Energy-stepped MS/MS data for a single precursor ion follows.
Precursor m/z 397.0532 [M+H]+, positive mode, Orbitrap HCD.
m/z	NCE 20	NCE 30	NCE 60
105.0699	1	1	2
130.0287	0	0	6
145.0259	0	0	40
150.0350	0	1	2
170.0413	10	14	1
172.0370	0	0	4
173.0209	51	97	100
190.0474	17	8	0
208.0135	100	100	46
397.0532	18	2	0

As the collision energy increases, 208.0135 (C8H6ClF3N+) gives way to 173.0209 (C8H4F3O+) as the dominant ion.
FRAGMENTS	208.0135 C8H6ClF3N+, 190.0474 C8H7F3NO+, 173.0209 C8H4F3O+, 170.0413 C8H6F2NO+, 145.0259 C7H4F3+
FORMULA	C16H11ClF6N2O
NAME	Fluopyram
SMILES	O=C(NCCc1ncc(C(F)(F)F)cc1Cl)c1ccccc1C(F)(F)F
